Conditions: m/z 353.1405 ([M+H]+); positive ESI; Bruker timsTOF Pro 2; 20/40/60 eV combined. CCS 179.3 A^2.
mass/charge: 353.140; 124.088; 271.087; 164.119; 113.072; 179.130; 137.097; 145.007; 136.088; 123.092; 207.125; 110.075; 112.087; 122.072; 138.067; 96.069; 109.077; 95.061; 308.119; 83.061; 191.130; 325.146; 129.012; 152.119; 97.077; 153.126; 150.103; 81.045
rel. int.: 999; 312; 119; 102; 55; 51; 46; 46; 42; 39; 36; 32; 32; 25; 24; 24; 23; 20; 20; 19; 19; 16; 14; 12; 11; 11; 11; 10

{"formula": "C14H20N6O3S", "groups": "lactam, sulfonamide, pyrazole", "smiles": "Cc1cc(N2CCCC(NS(=O)(=O)c3ccnn3C)C2=O)n(C)n1", "name": "N-[1-(1,3-dimethyl-1H-pyrazol-5-yl)-2-oxopiperidin-3-yl]-1-methyl-1H-pyrazole-5-sulfonamide"}
